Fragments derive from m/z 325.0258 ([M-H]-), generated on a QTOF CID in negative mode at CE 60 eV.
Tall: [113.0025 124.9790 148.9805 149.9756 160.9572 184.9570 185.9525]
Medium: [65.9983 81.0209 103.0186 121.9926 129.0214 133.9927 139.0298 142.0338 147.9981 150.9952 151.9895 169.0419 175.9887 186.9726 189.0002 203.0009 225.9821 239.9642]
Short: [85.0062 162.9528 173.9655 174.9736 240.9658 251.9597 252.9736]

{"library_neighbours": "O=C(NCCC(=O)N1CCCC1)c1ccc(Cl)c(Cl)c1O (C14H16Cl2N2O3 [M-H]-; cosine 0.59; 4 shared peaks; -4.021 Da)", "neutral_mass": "326.0337", "formula": "C13H12Cl2N4O2", "precursor_ion": "C13H11Cl2N4O2-", "fragments": "185.9525 C7H2Cl2NO-, 184.9570 C8H3Cl2O-, 160.9572 C6H3Cl2O-, 150.9952 C8H4ClO-, 149.9756 C7HClNO-, 148.9805 C8H2ClO-, 124.9790 C6H2ClO-, 113.0025 C8HO-", "rdbe": "9", "name": "N-(6,7-dichloro-2,3-dihydro-1-benzofuran-3-yl)-1-ethyl-1H-1,2,3-triazole-5-carboxamide", "smiles": "CCn1nncc1C(=O)NC1COc2c1ccc(Cl)c2Cl"}
